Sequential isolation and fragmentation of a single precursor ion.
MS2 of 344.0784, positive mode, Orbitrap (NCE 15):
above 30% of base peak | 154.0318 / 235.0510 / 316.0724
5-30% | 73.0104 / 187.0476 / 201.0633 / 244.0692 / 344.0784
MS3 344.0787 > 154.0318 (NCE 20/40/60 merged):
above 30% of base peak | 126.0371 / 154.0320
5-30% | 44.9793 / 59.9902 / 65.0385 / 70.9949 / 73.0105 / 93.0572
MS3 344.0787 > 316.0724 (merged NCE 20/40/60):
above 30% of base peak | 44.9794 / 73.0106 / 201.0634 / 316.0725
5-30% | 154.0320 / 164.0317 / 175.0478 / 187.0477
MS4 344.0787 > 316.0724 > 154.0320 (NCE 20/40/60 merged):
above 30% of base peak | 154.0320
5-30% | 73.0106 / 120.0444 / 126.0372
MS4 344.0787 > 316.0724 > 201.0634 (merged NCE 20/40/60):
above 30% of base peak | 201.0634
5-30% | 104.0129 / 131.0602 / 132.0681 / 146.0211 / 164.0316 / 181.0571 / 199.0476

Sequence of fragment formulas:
C13H13F3N5OS+ -(N2)-> C13H13F3N3OS+ -(C4H5NOS)-> C9H8F3N2+
Adduct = [M+H]+
Formula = C13H12F3N5OS
Smiles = Cc1nnsc1C(=O)NC1CN(c2cc(C(F)(F)F)ccn2)C1
